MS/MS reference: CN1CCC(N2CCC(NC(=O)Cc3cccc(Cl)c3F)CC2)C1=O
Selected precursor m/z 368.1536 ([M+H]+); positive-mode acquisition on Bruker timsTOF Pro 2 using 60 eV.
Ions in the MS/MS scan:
Major [over 30%]	98.061 99.092 110.097 127.088 143.007
Moderate [5 to 30%]	70.066 81.071 82.066 83.073 84.081 96.045 99.068 112.113 122.097 181.134 240.059
